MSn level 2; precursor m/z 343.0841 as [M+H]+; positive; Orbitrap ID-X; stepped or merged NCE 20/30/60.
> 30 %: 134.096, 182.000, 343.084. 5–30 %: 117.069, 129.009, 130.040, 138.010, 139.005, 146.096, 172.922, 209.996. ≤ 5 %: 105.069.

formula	C18H15ClN2O3
smiles	O=C(Cn1c(=O)oc2ccc(Cl)cc21)N1CCc2ccccc2C1
